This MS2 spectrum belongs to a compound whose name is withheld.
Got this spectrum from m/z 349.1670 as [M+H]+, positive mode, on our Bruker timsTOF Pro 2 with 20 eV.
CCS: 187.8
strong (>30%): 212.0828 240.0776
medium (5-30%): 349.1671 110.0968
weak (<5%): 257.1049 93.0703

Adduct [M+H]+ -> M = 349.1670 - 1.0073 = 348.1597 Da
Taking C20H20N4O2 from the 59 candidates at 10 ppm (+3.2 ppm error, RDBE 13).
Explained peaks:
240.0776 C13H10N3O2+, loss of C7H11N
212.0828 C12H10N3O+, loss of C8H11NO
110.0968 C7H12N+, loss of C13H9N3O2
Our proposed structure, O=C1c2cnn(-c3ccccc3)c2CN1CC(=O)N1C2C=CCC1CC2, matches the formula C20H20N4O2.
